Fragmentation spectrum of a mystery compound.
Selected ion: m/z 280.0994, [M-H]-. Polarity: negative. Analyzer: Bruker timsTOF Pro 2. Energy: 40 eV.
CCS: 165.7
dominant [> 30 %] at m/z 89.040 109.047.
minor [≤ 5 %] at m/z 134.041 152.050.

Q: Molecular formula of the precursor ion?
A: C14H15FNO4-
Q: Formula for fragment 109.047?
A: C7H6F-
Q: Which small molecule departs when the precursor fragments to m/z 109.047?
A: C7H9NO4
Q: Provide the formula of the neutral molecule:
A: C14H16FNO4
Q: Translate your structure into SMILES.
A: COC1(C(=O)O)CCN(C(=O)c2cccc(F)c2C)C1
